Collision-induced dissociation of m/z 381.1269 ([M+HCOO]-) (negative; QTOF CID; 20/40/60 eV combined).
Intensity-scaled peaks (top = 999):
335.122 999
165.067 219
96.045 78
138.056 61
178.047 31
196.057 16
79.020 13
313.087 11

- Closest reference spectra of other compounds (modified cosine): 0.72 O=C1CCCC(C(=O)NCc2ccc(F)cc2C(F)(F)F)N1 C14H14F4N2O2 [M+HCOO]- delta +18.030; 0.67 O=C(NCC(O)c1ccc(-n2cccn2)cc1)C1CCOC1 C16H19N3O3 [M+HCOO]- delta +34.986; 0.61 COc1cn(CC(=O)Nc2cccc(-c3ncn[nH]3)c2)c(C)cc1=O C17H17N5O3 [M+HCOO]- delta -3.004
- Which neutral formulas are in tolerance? C17H18F2N2O3 (+0.4 ppm), C18H22FO3P (-1.1 ppm), C15H20F4N2S (+1.1 ppm), C20H20N2OS (-2.8 ppm), C23H16N2O (+7.2 ppm); 63 CHNOPSFCl formulas within 10 ppm
- What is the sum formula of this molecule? C17H18F2N2O3
- Fragmentation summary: 335.122 C17H17F2N2O3-, 178.047 C10H6F2N-, 165.067 C8H9N2O2-, 138.056 C7H8NO2-, 96.045 C5H6NO-
- Which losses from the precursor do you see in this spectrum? CH2O2 (formic acid from the adduct) to 335.122
- Annotated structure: C1C(O)CN(CC(=O)NCc2ccco2)C1c1ccc(F)c(F)c1
